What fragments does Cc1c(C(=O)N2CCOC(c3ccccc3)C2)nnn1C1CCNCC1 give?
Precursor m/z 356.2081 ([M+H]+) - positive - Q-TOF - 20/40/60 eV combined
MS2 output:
356.2092 (100) = C19H26N5O2+
84.0813 (43) = C5H10N+
82.0658 (39) = C5H8N+
273.1409 (38)
136.0766 (34) = C8H10NO+
165.1032 (23)
245.1295 (22)
328.2033 (21)
Ion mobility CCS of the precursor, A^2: 199.5
